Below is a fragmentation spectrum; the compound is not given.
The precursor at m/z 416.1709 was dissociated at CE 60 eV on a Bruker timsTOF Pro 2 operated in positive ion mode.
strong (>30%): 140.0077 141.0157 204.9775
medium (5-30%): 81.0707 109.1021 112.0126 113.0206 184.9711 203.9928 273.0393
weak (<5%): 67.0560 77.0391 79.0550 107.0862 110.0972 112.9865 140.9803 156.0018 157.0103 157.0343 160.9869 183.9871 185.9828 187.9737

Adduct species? [M+H]+. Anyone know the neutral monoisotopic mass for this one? 415.1629. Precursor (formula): C20H28F2NO4S+. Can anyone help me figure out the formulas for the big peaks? 204.9775 C7H3F2O3S+, 203.9928 C7H4F2NO2S+, 141.0157 C7H3F2O+, 140.0077 C7H2F2O+, 109.1021 C8H13+. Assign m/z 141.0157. C7H3F2O+. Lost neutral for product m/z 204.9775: C13H25NO. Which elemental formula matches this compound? C20H27F2NO4S. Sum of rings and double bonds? 7. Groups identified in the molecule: amide; benzene ring; aryl fluoride. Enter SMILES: CC1(C)CC(NC(=O)c2c(F)ccc(S(=O)(=O)C3CCCC3)c2F)C(C)(C)O1.
